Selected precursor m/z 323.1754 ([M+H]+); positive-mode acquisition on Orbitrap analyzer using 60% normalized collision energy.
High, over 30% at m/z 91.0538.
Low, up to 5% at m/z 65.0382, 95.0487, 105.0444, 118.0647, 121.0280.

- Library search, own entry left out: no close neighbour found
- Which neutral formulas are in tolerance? C20H22N2O2 (0.0 ppm), C13H22N8S (-2.1 ppm), C14H28Cl2N4 (-3.0 ppm); 14 CHNOPSFCl formulas within 5 ppm
- Proposed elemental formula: C20H22N2O2
- Which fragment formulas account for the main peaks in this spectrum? 91.0538 C7H7+
- Propose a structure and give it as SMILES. Cc1cccc(C)c1NC(=O)C1CC(=O)N(Cc2ccccc2)C1
